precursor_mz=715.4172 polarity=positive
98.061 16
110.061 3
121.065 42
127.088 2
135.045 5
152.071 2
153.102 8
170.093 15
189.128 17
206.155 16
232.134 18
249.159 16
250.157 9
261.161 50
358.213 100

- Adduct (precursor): [2M+H]+
- Deduce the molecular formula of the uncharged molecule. C20H27N3O3
- Top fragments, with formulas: 358.213 C20H28N3O3+, 261.161 C15H21N2O2+, 121.065 C8H9O+
- RDBE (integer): 9
- Give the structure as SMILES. COc1ccccc1C1(CNC(=O)NCc2c(C)noc2C)CCCC1
- Instrument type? Bruker timsTOF Pro 2
- CE: 40 eV
- CCS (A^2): 265.7
